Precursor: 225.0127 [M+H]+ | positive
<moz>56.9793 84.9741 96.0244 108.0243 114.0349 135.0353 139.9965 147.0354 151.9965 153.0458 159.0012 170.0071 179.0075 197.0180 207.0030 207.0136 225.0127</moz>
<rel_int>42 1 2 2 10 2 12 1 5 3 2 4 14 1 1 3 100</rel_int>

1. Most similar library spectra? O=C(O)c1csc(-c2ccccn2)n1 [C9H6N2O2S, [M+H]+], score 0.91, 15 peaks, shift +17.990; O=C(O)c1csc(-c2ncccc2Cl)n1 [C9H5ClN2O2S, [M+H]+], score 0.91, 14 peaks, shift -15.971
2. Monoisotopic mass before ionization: 224.0056
3. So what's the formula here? C9H5FN2O2S
4. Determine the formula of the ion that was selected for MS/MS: C9H6FN2O2S+
5. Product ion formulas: 179.0075 C8H4FN2S+
6. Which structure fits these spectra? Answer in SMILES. O=C(O)c1csc(-c2ncccc2F)n1
7. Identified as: 2-(3-fluoropyridin-2-yl)-1,3-thiazole-4-carboxylic acid
8. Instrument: Orbitrap ID-X
9. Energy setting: merged NCE 20/60
